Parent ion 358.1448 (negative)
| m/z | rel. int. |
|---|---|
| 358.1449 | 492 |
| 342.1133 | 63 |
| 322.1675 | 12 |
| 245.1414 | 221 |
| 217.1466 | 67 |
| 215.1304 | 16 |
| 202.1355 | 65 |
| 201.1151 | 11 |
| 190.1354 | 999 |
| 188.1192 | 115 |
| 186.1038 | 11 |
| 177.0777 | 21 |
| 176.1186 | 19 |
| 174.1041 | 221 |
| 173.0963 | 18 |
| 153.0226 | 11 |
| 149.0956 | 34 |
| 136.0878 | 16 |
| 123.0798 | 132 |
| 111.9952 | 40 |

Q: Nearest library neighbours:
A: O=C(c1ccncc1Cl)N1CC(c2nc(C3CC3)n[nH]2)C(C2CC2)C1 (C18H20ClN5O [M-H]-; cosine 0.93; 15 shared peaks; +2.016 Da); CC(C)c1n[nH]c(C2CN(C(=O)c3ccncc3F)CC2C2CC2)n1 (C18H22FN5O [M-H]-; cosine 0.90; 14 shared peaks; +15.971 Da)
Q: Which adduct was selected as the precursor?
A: [M-H]-
Q: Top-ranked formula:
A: C18H22ClN5O
Q: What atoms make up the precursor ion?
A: C18H21ClN5O-
Q: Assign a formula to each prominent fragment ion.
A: 342.1133 C17H17ClN5O-; 245.1414 C13H17N4O-; 217.1466 C12H17N4-; 202.1355 C12H16N3-; 190.1354 C11H16N3-; 188.1192 C11H14N3-; 174.1041 C10H12N3-; 123.0798 C8H11O-
Q: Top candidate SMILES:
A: CC(C)c1n[nH]c(C2CN(C(=O)c3ccncc3Cl)CC2C2CC2)n1
Q: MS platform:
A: Bruker timsTOF Pro 2
Q: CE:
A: 40 eV
Q: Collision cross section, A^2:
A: 189.4
